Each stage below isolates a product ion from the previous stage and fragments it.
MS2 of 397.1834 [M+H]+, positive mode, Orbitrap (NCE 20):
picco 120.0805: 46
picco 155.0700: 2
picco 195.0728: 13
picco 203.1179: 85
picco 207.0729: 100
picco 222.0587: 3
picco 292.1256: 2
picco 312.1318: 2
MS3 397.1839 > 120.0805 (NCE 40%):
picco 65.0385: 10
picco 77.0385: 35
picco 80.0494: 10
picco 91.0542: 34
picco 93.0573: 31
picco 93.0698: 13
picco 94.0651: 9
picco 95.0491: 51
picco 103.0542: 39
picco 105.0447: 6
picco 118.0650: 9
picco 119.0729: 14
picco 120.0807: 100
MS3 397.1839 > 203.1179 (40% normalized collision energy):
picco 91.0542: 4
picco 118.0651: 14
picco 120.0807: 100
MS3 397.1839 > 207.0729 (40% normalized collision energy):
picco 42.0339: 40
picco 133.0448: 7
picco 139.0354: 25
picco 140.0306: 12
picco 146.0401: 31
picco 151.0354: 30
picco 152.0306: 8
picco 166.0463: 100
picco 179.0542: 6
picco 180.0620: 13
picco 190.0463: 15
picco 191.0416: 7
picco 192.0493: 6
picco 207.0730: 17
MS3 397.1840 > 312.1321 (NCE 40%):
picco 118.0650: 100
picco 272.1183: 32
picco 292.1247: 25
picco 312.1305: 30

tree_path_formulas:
C22H23F2N4O+ -(C14H13F2N3O)-> C8H10N+
C22H23F2N4O+ -(C10H8F2N2)-> C12H15N2O+
C22H23F2N4O+ -(C11H14N2O)-> C11H9F2N2+
C22H23F2N4O+ -(C4H7NO)-> C18H16F2N3+
Composition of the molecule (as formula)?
C22H22F2N4O
SMILES:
Cn1cc(CNc2cccc(CN3CCCC3=O)c2)c(-c2cc(F)ccc2F)n1
Annotated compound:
1-{[3-({[3-(2,5-difluorophenyl)-1-methyl-1H-pyrazol-4-yl]methyl}amino)phenyl]methyl}pyrrolidin-2-one
